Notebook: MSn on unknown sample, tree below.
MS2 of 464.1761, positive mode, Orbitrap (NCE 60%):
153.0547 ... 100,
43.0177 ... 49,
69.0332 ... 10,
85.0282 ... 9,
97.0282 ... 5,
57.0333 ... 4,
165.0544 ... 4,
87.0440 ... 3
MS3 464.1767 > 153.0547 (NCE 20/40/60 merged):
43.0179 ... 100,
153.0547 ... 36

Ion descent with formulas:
C19H30NO12+ -(C11H21NO9)-> C8H9O3+
ADDUCT	[M+NH4]+
FORMULA	C19H26O12
SMILES	c1c(C(C)=O)ccc(OC2OCC(O)C(O)C2OC2(CO)OC(CO)C(O)C2O)c1O
